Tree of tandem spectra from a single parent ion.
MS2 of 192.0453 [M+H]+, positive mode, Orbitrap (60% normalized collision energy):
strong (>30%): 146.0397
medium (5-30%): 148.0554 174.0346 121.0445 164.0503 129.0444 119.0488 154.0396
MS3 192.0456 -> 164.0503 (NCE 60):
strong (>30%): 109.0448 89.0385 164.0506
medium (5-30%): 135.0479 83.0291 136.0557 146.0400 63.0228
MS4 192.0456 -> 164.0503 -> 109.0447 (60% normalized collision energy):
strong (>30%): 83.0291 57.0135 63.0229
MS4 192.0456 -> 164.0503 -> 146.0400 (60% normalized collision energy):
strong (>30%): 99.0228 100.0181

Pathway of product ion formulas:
C10H7FNO2+ -(CO)-> C9H7FNO+ -(C2HNO)-> C7H6F+
C10H7FNO2+ -(CO)-> C9H7FNO+ -(H2O)-> C9H5FN+
Question: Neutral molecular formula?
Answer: C10H6FNO2
Question: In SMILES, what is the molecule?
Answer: O=C(O)c1ccc(F)c2ccncc12
